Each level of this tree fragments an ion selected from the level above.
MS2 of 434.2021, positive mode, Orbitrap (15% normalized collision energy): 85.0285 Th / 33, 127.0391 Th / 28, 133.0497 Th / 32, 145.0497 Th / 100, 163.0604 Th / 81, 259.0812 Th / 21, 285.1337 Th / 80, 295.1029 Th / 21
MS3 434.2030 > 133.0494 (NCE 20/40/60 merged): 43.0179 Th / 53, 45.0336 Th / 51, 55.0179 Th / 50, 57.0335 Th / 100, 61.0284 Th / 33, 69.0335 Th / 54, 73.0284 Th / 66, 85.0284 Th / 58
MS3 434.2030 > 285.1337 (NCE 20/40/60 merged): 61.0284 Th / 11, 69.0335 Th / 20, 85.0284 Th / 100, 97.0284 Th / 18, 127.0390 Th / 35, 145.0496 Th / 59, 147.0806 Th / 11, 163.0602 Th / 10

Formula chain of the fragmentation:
C19H32NO10+ -(C14H23NO6)-> C5H9O4+
C19H32NO10+ -(C5H11NO4)-> C14H21O6+
Adduct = [M+NH4]+
Formula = C19H28O10
Class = Organic oxygen compounds > Organooxygen compounds > Carbohydrates and carbohydrate conjugates
Name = 2-Phenylethyl beta-primeveroside
Smiles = OC1COC(OCC2OC(OCCc3ccccc3)C(O)C(O)C2O)C(O)C1O
